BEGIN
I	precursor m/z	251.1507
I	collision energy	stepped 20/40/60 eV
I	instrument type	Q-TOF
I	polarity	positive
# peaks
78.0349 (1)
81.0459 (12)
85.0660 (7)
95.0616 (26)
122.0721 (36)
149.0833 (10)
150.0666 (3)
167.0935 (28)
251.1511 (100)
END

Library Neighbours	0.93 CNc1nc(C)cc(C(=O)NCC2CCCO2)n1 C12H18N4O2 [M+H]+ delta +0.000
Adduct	[M+H]+
Formula	C12H18N4O2
Groups	amide; pyrimidine
Smiles	CNc1nc(C)cc(C(=O)NC2(C)CCOC2)n1
Name	6-methyl-2-(methylamino)-N-(3-methyloxolan-3-yl)pyrimidine-4-carboxamide
